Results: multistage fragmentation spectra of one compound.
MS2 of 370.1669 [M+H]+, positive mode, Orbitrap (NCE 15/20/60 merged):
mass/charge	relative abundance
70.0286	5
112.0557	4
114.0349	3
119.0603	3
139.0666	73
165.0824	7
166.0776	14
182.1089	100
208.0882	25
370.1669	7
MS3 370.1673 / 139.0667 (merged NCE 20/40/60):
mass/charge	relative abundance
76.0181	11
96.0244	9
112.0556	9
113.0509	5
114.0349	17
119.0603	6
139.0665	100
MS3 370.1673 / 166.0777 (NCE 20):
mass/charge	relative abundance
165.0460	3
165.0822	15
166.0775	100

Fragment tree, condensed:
C19H21FN5O2+, minus C12H13N3O2 gives C7H8FN2+
C19H21FN5O2+, minus C11H12N2O2 gives C8H9FN3+
Molecular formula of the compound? C19H20FN5O2
Which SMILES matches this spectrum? O=C1NCCc2ccc(NC(=O)N3CCN(c4ncccc4F)CC3)cc21
